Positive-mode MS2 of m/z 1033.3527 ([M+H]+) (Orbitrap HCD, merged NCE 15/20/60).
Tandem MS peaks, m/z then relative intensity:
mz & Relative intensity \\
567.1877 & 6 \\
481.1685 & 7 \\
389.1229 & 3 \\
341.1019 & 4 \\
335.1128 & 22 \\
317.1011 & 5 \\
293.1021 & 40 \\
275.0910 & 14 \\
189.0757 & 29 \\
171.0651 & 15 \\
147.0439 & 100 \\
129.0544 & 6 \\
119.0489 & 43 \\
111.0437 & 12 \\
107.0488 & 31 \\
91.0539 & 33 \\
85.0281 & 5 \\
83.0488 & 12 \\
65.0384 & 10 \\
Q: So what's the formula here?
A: C49H60O24
Q: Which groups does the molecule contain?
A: ester, ketone, phenol, alcohol, glycoside, benzene ring
Q: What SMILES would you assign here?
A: CC(=O)OC1C(OC2C(C)OC(Oc3cc(O)c(C4OCC(O)C(O)C4OC4OC(C)C(O)C(O)C4O)c(O)c3C(=O)CCc3ccc(O)cc3)C(OC(=O)C=Cc3ccc(O)cc3)C2O)OC(C)C(O)C1O
